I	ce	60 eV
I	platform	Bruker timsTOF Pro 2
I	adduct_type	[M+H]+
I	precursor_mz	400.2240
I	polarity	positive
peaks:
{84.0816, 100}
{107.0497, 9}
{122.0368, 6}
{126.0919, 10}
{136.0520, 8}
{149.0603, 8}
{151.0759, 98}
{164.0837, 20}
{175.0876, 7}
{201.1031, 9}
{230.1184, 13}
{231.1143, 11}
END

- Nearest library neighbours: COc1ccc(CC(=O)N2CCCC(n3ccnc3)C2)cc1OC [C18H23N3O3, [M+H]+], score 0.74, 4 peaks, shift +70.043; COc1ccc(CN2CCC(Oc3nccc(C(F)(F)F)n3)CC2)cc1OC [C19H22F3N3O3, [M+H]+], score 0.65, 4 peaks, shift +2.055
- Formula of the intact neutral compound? C22H29N3O4
- Fragment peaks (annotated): 231.1143 C13H15N2O2+, 201.1031 C12H13N2O+, 164.0837 C8H10N3O+, 151.0759 C9H11O2+, 149.0603 C9H9O2+, 126.0919 C7H12NO+, 107.0497 C7H7O+, 84.0816 C5H10N+
- Identify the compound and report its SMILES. COc1ccc(C2(c3noc(C4CCCCN4C(C)=O)n3)CCCC2)cc1OC
